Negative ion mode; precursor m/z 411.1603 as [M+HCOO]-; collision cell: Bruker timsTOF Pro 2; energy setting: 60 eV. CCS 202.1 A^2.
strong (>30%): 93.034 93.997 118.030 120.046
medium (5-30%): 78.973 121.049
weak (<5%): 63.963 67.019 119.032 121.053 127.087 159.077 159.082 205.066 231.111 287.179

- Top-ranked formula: C18H26N2O4S
- SMILES: CC1(C)CC(NC(=O)C2CCN(S(C)(=O)=O)CC2)c2ccccc2O1
- Compound: N-(2,2-dimethyl-3,4-dihydro-2H-1-benzopyran-4-yl)-1-methanesulfonylpiperidine-4-carboxamide
